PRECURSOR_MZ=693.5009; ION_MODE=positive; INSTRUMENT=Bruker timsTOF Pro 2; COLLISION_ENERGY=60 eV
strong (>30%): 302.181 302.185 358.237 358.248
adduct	[2M+Na]+
neutral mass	335.2573
formula	C19H33N3O2
fragments	302.185 C15H25N3NaO2+
smiles	CC(C)(C)c1cc(NC(=O)COC2CCCCC2)n(C(C)(C)C)n1
